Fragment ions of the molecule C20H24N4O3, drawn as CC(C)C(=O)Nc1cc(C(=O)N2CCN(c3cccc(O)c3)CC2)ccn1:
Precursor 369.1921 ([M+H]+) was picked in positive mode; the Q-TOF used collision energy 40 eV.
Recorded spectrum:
<productMz>121.040 163.087 164.083 177.103 191.082 254.129 256.108 299.151</productMz>
<y>1.00 0.22 0.19 0.26 0.87 0.20 0.22 0.86</y>
